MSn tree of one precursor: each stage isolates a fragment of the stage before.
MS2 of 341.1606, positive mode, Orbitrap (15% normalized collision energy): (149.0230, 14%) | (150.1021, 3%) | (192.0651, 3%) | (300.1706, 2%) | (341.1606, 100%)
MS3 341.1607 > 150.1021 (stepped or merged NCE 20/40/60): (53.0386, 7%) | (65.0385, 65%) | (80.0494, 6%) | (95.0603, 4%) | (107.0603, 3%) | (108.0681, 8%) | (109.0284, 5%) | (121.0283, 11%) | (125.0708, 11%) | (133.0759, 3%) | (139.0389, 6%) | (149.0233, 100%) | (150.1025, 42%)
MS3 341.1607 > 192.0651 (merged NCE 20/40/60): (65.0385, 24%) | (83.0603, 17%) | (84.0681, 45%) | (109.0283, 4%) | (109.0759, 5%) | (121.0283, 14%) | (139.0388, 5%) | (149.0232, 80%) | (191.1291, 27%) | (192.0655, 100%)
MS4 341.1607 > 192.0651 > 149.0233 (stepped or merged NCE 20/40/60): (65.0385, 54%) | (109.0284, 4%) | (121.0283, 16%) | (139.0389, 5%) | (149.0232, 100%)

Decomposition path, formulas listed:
C18H21N4O3+ -(C10H9NO3)-> C8H12N3+
C18H21N4O3+ -(C8H11N3)-> C10H10NO3+ -(C2H5N)-> C8H5O3+
Q: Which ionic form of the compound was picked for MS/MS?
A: [M+H]+
Q: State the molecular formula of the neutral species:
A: C18H20N4O3
Q: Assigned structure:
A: c1(CN2CCN(C(=O)c3ccc4c(c3)OCO4)CC2)ncc(C)cn1
